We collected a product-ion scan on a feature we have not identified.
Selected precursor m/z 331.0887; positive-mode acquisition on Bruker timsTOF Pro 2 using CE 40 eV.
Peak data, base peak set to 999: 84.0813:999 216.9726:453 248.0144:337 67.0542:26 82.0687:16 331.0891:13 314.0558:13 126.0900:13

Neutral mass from [M+H]+: 331.0887 - 1.0073 = 330.0814 Da.
84 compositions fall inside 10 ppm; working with C14H19ClN2O3S (+2.8 ppm; RDBE 6).
Given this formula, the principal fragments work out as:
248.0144 C9H11ClNO3S+, loss of C5H9N
216.9726 C8H6ClO3S+, loss of C6H14N2
84.0813 C5H10N+, loss of C9H10ClNO3S; tetrahydropyridinium (piperidine type)
Which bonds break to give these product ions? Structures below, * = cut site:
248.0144 *N(C)C(=O)c1cc(S(C)(=O)=O)ccc1Cl
216.9726 *C(=O)c1cc(S(C)(=O)=O)ccc1Cl
84.0813 *C1CCNCC1
With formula C14H19ClN2O3S, the structure that explains the spectrum is S(C)(=O)(=O)c1ccc(Cl)c(C(=O)N(C)C2CCNCC2)c1.
